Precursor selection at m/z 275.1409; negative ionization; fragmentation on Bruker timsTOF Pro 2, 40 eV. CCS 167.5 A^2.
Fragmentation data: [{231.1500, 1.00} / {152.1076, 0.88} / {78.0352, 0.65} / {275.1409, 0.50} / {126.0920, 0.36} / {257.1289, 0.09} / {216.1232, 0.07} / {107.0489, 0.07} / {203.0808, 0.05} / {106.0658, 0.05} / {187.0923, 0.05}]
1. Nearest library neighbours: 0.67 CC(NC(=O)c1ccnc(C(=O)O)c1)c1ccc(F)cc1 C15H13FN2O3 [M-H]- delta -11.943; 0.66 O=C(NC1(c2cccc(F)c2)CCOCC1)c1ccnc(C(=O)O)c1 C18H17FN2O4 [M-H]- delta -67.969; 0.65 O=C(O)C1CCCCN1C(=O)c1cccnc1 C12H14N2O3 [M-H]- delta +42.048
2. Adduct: [M-H]-
3. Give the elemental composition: C15H20N2O3
4. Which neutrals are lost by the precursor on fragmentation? CO2 (carbon dioxide) to 231.1500
5. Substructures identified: carboxylic acid, amide, pyridine
6. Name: (1r,4r)-4-{[1-(pyridin-3-yl)ethyl]carbamoyl}cyclohexane-1-carboxylic acid
7. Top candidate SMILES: CC(NC(=O)C1CCC(C(=O)O)CC1)c1cccnc1
